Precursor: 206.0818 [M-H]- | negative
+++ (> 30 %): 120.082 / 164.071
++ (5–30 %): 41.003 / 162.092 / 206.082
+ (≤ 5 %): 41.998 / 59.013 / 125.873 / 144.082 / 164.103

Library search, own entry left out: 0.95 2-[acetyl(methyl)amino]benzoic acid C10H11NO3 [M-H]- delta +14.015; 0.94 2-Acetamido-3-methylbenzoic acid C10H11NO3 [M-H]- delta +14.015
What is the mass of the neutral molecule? 207.0895
Give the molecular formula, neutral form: C11H13NO3
Give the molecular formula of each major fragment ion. 164.071 C9H10NO2-; 162.092 C10H12NO-; 144.082 C10H10N-; 120.082 C8H10N-; 41.003 C2HO-
2D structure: N(C(C)=O)c1c(C)cc(C)cc1C(=O)O
Instrument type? Orbitrap ID-X
Which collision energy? NCE 20/30/60 merged
